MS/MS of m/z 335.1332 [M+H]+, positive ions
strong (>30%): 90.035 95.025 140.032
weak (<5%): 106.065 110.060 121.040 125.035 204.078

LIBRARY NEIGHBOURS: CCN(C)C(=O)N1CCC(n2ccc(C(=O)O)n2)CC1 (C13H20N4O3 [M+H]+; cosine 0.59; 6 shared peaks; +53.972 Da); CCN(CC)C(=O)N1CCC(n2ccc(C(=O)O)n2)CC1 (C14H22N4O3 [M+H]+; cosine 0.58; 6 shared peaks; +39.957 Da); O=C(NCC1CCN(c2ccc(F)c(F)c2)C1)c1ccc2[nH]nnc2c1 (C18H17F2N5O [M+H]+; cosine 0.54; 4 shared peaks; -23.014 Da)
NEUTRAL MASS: 334.1253
FORMULA: C13H17F3N4O3
FRAGMENTS: 140.032 C4H5F3NO+, 125.035 C5H5N2O2+, 121.040 C6H5N2O+
RDBE: 6
GROUPS: carboxylic acid; urea; piperidine; pyrazole; trifluoromethyl
SMILES: CN(CC(F)(F)F)C(=O)N1CCC(n2ccc(C(=O)O)n2)CC1
INSTRUMENT: Bruker timsTOF Pro 2
COLLISION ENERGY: 60 eV
CCS: 163.5
